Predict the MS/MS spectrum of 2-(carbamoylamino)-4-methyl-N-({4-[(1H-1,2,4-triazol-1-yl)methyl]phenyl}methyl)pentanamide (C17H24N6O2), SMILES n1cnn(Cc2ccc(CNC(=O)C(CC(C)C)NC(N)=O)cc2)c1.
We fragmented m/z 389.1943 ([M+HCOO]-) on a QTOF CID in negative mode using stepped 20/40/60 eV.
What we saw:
mass/charge,I
300.1836,100
68.0257,24
231.1506,22
343.1893,22
CCS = 199.8
